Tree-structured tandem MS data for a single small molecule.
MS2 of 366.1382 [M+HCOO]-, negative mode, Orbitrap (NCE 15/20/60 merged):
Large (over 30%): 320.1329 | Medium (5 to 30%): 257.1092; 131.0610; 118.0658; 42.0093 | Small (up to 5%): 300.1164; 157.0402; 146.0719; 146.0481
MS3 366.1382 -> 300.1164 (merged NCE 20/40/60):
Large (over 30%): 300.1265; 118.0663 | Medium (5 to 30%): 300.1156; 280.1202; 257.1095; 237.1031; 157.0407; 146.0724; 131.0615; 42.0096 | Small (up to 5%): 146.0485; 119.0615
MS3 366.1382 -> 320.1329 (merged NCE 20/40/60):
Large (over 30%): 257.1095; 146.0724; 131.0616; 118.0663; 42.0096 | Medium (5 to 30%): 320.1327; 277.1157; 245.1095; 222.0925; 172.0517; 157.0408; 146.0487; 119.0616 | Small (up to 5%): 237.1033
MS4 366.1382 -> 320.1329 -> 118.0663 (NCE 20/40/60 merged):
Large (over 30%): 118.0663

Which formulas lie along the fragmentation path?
C16H18F2N5O3- -(CH2O2)-> C15H16F2N5O- -(C7H8F2N4O)-> C8H8N-
Question: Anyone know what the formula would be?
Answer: C15H17F2N5O
Question: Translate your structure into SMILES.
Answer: c1(Cc2nn[nH]n2)cccc(NC(=O)C2CCCC(F)(F)C2)c1
